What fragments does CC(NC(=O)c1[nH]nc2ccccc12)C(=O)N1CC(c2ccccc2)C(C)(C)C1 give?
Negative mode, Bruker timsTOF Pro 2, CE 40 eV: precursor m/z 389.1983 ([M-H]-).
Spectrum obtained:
389.200:230 214.063:143 186.067:99 170.073:317 155.050:54 143.062:29 117.046:999
CCS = 195.0
